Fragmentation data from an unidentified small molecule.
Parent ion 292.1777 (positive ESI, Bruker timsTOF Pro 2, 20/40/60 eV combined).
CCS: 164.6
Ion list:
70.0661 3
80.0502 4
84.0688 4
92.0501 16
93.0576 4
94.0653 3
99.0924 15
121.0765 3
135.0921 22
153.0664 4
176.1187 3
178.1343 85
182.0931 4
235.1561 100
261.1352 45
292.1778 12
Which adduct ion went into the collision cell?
[M+H]+
Formula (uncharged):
C14H21N5O2
Canonical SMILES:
CNC(=O)NCC(=O)N1CCN(Cc2ccccn2)CC1
